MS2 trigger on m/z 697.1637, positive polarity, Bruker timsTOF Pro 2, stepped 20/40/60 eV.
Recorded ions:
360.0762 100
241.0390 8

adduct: [2M+Na]+
neutral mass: 337.0863
formula: C18H12FN3O3
